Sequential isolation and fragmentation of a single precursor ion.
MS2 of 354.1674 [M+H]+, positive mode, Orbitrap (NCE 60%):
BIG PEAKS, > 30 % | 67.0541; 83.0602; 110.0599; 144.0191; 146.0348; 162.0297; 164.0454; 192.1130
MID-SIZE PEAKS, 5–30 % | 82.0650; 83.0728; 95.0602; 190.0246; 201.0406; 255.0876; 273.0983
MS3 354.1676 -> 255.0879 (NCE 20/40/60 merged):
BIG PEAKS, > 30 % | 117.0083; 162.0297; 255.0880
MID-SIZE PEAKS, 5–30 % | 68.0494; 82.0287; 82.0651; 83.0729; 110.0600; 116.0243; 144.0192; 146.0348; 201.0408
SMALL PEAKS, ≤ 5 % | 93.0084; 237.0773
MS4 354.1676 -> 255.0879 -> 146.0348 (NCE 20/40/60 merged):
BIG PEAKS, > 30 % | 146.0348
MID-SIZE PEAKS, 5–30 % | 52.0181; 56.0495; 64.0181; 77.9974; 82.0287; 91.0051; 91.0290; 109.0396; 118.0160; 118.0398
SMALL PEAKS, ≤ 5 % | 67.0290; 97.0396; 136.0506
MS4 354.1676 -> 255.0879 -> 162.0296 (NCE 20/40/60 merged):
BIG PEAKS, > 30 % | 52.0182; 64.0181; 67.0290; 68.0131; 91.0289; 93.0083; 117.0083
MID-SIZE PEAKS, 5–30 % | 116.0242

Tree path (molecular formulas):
C17H20N7O2+ -(C4H9N3)-> C13H11N4O2+ -(C6H7NO)-> C7H4N3O+
Neutral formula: C17H19N7O2
Give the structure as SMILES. Cc1cnn(C2CCCN(C(=O)c3ccnc4c(C(N)=O)cnn34)C2)c1
